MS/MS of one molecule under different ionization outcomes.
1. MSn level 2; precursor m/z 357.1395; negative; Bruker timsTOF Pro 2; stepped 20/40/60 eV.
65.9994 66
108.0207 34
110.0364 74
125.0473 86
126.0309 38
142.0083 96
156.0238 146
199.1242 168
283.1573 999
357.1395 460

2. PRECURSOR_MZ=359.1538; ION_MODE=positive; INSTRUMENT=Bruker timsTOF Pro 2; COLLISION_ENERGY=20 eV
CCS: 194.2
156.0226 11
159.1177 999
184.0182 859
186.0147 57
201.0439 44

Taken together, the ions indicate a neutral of 358.1468 from 357.1395 as [M-H]-, 358.1465 from 359.1538 as [M+H]+.
1. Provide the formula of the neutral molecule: C18H22N4O2S
2. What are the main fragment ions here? from the [M+H]+ precursor, 201.0439 C6H9N4O2S+; 159.1177 C12H15+
3. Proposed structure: CC(NC(=O)CSc1nc(N)cc(=O)[nH]1)c1ccc2c(c1)CCCC2
4. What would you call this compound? 2-[(4-amino-6-oxo-1,6-dihydropyrimidin-2-yl)sulfanyl]-N-[1-(5,6,7,8-tetrahydronaphthalen-2-yl)ethyl]acetamide
